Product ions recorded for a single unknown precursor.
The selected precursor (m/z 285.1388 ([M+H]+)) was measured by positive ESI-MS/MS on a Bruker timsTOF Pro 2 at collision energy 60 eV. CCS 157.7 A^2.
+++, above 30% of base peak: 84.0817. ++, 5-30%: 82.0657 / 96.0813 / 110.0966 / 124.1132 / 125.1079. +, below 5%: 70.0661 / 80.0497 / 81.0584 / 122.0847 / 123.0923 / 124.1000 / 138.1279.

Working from [M+H]+: M = 285.1388 - 1.0073 = 284.1315 Da.
Entry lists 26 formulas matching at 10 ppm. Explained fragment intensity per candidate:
C20H16N2 +0.6 ppm, 100%
C12H17F5N2 +1.2 ppm, 100%
C12H20N4O2S +2.9 ppm, 100%
C17H17FN2O -3.4 ppm, 100%
The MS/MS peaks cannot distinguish C12H20N4O2S from C20H16N2. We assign C12H20N4O2S (+2.9 ppm error, RDBE 5).
Fragments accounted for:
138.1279 C9H16N+, loss of C3H5N3O2S
125.1079 C7H13N2+, loss of C5H8N2O2S
124.1132 C8H14N+, loss of C4H7N3O2S
124.1000 C7H12N2+, loss of C5H9N2O2S
110.0966 C7H12N+, loss of C5H9N3O2S
96.0813 C6H10N+, loss of C6H11N3O2S
84.0817 C5H10N+, loss of C7H11N3O2S
82.0657 C5H8N+, loss of C7H13N3O2S
These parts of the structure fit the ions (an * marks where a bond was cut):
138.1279 *CC1CCCN1CC(*)CC
125.1079 *C1CN2CCCC2CN1*
124.1132 *C(CC)CN1CCCC1*
124.1000 *C1CN2CCCC2CN1*
Best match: CCC1CN2CCCC2CN1S(=O)(=O)c1ncc[nH]1 [C12H20N4O2S]
